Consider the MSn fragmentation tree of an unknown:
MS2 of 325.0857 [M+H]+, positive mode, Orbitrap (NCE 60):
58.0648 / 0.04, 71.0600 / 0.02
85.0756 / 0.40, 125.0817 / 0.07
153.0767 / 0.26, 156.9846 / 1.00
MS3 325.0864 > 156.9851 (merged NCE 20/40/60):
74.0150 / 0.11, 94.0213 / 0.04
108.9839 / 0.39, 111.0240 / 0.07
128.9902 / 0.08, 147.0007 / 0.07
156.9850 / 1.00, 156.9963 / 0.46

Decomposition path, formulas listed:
C14H15ClFN4O2+ -(C7H12N4O)-> C7H3ClFO+
FORMULA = C14H14ClFN4O2
SMILES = COc1ncc(NC(=O)c2ccc(F)cc2Cl)c(N(C)C)n1
